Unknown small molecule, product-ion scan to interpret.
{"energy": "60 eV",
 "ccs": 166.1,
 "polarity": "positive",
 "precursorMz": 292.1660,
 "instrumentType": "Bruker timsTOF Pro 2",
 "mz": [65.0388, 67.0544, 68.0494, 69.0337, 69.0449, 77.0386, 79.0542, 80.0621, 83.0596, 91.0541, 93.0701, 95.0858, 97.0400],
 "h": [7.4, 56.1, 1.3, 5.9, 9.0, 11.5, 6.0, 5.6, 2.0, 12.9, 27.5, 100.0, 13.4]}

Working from [M+H]+: M = 292.1660 - 1.0073 = 291.1587 Da.
Accurate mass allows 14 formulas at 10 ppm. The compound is C15H21N3O3 (+1.5 ppm, 7 rings plus double bonds).
Interpretation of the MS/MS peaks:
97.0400 C4H5N2O+, loss of C11H17NO2
95.0858 C7H11+, loss of C8H11N3O3
93.0701 C7H9+, loss of C8H13N3O3
91.0541 C7H7+, loss of C8H15N3O3
77.0386 C6H5+, loss of C9H17N3O3
69.0449 C3H5N2+, loss of C12H17NO3
67.0544 C5H7+, loss of C10H15N3O3
Note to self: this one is Cc1noc(COC2CN(C(=O)C3CC=CCC3C)C2)n1, C15H21N3O3.
